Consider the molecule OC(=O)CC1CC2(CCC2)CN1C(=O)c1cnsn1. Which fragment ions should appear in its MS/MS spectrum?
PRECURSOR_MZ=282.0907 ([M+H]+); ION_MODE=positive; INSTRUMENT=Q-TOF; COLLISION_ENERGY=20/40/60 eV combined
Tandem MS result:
abundant (> 30 %): 112.9810, 222.0705
less abundant (5–30 %): 85.9702, 264.0806
low abundance (≤ 5 %): 84.9863, 93.0708, 282.0910
Collision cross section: 161.1
